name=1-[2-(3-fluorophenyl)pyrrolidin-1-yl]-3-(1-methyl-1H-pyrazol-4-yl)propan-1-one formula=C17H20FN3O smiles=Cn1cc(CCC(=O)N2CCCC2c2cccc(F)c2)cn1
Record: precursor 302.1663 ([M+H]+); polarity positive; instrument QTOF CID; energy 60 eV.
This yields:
+++ above 30% of base peak: 95.0608 [C5H7N2+], 109.0450 [C7H6F+]
++ 5-30%: 128.0623, 133.0451 [C9H6F+], 134.0528 [C9H7F+], 149.0763 [C10H10F+]
+ below 5%: 147.0606 [C10H8F+]
CCS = 167.6
